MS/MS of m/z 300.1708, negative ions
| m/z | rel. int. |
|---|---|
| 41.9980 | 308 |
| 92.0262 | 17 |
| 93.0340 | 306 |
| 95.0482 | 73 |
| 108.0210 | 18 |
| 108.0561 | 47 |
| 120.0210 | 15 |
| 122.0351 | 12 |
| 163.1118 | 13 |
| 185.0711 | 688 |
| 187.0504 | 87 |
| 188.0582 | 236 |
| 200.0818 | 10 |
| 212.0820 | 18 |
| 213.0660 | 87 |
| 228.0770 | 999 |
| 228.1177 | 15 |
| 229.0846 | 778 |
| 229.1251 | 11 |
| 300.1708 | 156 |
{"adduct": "[M-H]-", "candidate_formulas": "C14H27ClF3N (-1.1 ppm), C17H23N3O2 (-3.2 ppm), C8H25FN7O2P (-3.5 ppm); 8 CHNOPSFCl formulas within 5 ppm", "formula": "C17H23N3O2", "smiles": "CCCCCOc1ccc(C(=O)Nc2cc(C)nn2C)cc1", "instrument": "Orbitrap ID-X", "collision_energy": "45% (normalized)"}
